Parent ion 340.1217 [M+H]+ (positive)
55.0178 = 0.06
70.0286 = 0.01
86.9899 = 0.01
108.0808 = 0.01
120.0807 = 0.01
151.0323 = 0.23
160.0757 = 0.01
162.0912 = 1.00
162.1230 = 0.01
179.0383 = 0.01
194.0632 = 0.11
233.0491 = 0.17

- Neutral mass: 339.1154
- Deduce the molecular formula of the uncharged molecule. C17H17N5OS
- Identify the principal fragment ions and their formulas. 233.0491 C10H9N4OS+, 194.0632 C10H12NOS+, 162.0912 C10H12NO+, 55.0178 C3H3O+
- Loss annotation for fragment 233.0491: C7H9N
- Which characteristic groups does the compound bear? amide; thioether; benzene ring
- Translate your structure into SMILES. c1cc(C)cc(NC(=O)CCSc2nnnn2-c2ccccc2)c1
- MS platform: Orbitrap ID-X
- Energy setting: NCE 20%
